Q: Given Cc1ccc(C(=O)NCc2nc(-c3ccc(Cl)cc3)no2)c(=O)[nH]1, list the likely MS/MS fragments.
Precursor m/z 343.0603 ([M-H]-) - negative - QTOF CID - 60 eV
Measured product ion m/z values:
66.035 4
90.024 7
108.046 92
133.041 100
151.050 6
163.059 3
